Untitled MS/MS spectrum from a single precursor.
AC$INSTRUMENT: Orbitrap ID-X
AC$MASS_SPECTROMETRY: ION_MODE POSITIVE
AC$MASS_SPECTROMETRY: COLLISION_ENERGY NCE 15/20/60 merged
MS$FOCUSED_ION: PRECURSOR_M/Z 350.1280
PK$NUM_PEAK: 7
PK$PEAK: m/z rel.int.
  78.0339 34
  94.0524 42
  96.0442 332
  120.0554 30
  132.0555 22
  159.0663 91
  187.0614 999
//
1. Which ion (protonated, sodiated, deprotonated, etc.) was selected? [M+H]+
2. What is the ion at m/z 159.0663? C8H7N4+
3. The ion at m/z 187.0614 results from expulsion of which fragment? C6H13NO2S
4. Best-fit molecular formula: C15H19N5O3S
5. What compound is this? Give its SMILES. CCN(C(=O)c1cnn(-c2ccccn2)c1N)C1CCS(=O)(=O)C1
